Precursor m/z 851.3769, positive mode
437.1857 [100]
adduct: [2M+Na]+
formula: C26H26N2O3
precursor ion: C52H52N4NaO6+
instrument: Bruker timsTOF Pro 2
collision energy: 20 eV
ccs: 276.5
